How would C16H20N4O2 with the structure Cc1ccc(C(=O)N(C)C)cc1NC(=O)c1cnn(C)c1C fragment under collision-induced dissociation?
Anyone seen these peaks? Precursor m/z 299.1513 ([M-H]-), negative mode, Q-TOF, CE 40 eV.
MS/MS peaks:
**dominant, 30-100%** 95.062 [C5H7N2-]
**intermediate, 5-30%** 80.038 [C4H4N2-], 131.038, 177.104 [C10H13N2O-], 203.083 [C11H11N2O2-], 266.118 [C15H14N4O-], 281.141 [C16H17N4O-], 299.151 [C16H19N4O2-]
**minor, 0-5%** 160.063 [C9H8N2O-], 187.052 [C10H7N2O2-], 209.094, 225.089
